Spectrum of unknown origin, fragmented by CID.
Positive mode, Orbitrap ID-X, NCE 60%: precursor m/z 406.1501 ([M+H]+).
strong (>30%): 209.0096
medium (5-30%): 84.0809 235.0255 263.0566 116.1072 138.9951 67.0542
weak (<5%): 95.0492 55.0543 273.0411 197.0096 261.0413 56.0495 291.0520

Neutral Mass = 405.1431
Precursor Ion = C18H24ClF3N3O2+
Fragments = 263.0566 C11H11ClF3N2+, 235.0255 C9H7ClF3N2+, 209.0096 C7H5ClF3N2+, 116.1072 C6H14NO+, 95.0492 C6H7O+, 84.0809 C5H10N+, 67.0542 C5H7+, 55.0543 C4H7+
Diagnostic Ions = 84.0809 = tetrahydropyridinium (piperidine type)
Formula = C18H23ClF3N3O2
Rdbe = 7
Groups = amide; methoxy; aniline nitrogen; pyridine; piperidine; trifluoromethyl; aryl chloride
Smiles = COC1CCCN(C(=O)C2CCN(c3ncc(C(F)(F)F)cc3Cl)CC2)C1
